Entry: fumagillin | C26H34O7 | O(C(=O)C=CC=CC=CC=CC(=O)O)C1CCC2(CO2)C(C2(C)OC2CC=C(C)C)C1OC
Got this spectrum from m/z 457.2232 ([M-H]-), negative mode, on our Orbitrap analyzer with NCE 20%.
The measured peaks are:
+++ [above 30% of base peak]: 131.049
++ [5-30%]: 97.065, 123.081, 149.060, 175.039, 457.222
+ [below 5%]: 71.013, 103.055, 123.044, 133.065, 145.065, 147.044, 219.138, 413.231
